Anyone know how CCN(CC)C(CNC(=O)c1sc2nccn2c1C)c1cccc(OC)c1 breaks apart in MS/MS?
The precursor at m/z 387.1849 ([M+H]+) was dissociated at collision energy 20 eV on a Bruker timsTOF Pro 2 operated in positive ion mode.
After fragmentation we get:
**intermediate (5-30%)** 139.033 [C6H7N2S+], 176.071 [C10H10NO2+], 387.186 [C20H27N4O2S+]
**dominant (30-100%)** 165.012 [C7H5N2OS+], 314.096 [C16H16N3O2S+]
